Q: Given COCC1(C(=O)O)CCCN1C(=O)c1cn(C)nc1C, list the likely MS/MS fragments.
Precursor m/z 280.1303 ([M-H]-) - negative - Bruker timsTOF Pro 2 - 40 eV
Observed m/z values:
95.0619 / 55 <C5H7N2->; 161.0626 / 36; 163.0877 / 16 <C9H11N2O->; 174.0677 / 9 <C9H8N3O->
176.0837 / 28 <C9H10N3O->; 185.0591 / 18; 186.0670 / 83 <C10H8N3O->; 187.0745 / 100
189.0902 / 32; 200.0818 / 17 <C11H10N3O->; 202.0982 / 47 <C11H12N3O->; 204.1141 / 38 <C11H14N3O->
Collision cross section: 163.7
